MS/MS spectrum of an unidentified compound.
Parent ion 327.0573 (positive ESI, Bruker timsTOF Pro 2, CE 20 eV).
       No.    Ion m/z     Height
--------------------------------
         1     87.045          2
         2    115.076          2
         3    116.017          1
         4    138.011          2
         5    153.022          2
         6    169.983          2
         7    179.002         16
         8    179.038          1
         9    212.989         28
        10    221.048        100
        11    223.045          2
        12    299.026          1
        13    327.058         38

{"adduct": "[M+H]+", "formula": "C14H15ClN2O3S", "groups": "ester; thioether; benzene ring; aryl chloride", "name": "ethyl 2-{[5-(2-chlorophenyl)-1,3,4-oxadiazol-2-yl]sulfanyl}butanoate", "smiles": "C(C)OC(=O)C(CC)Sc1nnc(-c2ccccc2Cl)o1"}
